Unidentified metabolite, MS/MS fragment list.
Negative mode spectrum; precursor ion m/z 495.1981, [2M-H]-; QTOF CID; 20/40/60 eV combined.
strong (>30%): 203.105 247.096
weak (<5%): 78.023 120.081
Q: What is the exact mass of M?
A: 248.1022
Q: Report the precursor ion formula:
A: C20H23N12O4-
Q: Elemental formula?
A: C10H12N6O2
Q: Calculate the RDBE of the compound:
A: 8
Q: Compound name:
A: 1-{[1,2,3,4]tetrazolo[1,5-b]pyridazin-6-yl}piperidine-3-carboxylic acid
Q: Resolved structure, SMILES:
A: n1nnn2nc(N3CCCC(C(=O)O)C3)ccc12
